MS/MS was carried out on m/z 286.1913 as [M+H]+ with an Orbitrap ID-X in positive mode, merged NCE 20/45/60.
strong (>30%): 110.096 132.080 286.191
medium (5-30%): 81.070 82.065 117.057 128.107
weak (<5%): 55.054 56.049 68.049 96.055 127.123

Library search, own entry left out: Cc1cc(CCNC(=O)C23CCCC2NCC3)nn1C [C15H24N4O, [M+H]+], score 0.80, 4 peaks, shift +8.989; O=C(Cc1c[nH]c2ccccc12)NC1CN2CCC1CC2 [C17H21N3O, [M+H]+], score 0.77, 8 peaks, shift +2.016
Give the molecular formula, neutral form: C17H23N3O
Formula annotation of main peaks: 132.080 C9H10N+; 110.096 C7H12N+; 82.065 C5H8N+
Which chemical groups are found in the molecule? amide; tertiary amine; aniline nitrogen; benzene ring; piperidine
Suggested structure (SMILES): c1ccc2c(c1)C(C(=O)NC1CN3CCC1CC3)CCN2
